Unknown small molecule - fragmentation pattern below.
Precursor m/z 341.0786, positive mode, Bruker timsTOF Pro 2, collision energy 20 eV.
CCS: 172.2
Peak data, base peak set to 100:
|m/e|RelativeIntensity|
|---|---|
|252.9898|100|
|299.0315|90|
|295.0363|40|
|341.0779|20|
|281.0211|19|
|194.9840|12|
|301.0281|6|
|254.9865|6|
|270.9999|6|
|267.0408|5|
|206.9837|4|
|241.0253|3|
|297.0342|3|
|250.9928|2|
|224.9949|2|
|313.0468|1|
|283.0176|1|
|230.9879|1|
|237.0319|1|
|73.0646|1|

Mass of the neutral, [M+H]+ basis: 341.0786 - 1.0073 = 340.0713 Da
Searched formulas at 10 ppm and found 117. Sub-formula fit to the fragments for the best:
C11H18Cl2N4O4 +2.4 ppm, 93%
C12H15F3N2O4S +2.5 ppm, 94%
C10H18ClN4O5P +2.9 ppm, 93%
C10H12N8O4S +3.2 ppm, 92%
Given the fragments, C12H15F3N2O4S is the most plausible formula (+2.5 ppm; RDBE 5).
Interpretation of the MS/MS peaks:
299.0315 C9H10F3N2O4S+, loss of propene (C3H6)
295.0363 C10H10F3N2O3S+, loss of ethanol (C2H6O)
281.0211 C9H8F3N2O3S+, loss of C3H8O
270.9999 C7H6F3N2O4S+, loss of C5H10
267.0408 C9H10F3N2O2S+, loss of C3H6O2
252.9898 C7H4F3N2O3S+, loss of C5H12O
194.9840 C5H2F3N2OS+, loss of C7H14O3
Parts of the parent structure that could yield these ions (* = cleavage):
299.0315 *OCC(=O)Nc1nc(C(=O)OCC)c(C(F)(F)F)s1
295.0363 *C(=O)c1nc(NC(=O)COC(C)C)sc1C(F)(F)F
281.0211 *CC(=O)Nc1nc(C(=O)OCC)c(C(F)(F)F)s1
270.9999 *OCC(=O)Nc1nc(C(=O)O*)c(C(F)(F)F)s1
Final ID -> CCOC(=O)c1nc(NC(=O)COC(C)C)sc1C(F)(F)F | C12H15F3N2O4S
